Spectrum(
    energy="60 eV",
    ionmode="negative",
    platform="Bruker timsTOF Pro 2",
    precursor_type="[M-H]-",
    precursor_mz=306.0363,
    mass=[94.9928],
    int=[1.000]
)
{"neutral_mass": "307.0434", "formula": "C15H14ClNO2S", "precursor_ion": "C15H13ClNO2S-", "smiles": "O=C(Cc1ccc(Cl)s1)NC1c2ccccc2CC1O"}
